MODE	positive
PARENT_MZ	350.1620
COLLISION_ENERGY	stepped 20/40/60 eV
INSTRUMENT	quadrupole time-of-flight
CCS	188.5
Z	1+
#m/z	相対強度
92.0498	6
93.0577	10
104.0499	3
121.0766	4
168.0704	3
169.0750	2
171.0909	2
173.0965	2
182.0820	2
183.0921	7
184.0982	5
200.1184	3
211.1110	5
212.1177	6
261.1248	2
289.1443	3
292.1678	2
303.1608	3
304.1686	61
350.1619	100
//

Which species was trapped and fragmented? [M+H]+. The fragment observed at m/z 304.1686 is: C19H20N4+. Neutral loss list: NO2 (a nitro radical) to 304.1686. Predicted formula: C19H19N5O2. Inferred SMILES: O=[N+]([O-])c1ccc(-c2nc(CC)cc(N(C)Cc3ccccn3)n2)cc1.
